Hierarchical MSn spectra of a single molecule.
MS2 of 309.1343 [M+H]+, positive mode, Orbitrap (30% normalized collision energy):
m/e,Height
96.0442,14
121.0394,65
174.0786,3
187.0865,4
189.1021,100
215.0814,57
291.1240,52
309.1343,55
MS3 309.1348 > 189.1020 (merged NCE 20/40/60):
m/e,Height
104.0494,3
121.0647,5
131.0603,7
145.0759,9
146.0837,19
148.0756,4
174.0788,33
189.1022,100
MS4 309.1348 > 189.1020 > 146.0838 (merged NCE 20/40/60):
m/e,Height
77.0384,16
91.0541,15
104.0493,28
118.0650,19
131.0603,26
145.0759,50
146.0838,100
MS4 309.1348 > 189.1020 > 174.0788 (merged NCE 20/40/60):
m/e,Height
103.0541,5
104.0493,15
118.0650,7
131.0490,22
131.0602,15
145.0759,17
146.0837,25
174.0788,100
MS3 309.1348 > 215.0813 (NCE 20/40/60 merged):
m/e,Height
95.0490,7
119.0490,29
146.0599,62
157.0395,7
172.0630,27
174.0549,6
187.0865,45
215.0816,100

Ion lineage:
C17H17N4O2+ -(C6H4N2O)-> C11H13N2O+ -(C2H3O)-> C9H10N2+
C17H17N4O2+ -(C6H4N2O)-> C11H13N2O+ -(CH3)-> C10H10N2O+
C17H17N4O2+ -(C5H6N2)-> C12H11N2O2+
{"formula": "C17H16N4O2", "name": "EiM08-38451", "smiles": "COc1ccc(-c2cc(C(=O)Nc3ccccn3)n(C)n2)cc1"}
